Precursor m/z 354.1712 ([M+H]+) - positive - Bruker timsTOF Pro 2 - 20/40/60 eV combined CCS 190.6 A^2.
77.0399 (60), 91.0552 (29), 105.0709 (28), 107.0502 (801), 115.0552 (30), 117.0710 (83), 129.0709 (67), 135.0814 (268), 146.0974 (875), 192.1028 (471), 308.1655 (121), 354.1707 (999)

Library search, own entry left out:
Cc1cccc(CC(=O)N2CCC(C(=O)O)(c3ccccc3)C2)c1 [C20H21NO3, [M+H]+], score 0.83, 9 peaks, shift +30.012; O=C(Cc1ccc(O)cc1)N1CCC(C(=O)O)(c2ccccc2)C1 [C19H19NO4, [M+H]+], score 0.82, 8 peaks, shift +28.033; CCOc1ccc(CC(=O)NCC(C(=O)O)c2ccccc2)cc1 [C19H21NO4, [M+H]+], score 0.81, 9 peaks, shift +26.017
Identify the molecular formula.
C21H23NO4
PRECURSOR_FORMULA:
C21H24NO4+
What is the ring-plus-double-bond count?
11
Please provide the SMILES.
CCOc1ccc(CC(=O)N2CCC(C(=O)O)(c3ccccc3)C2)cc1
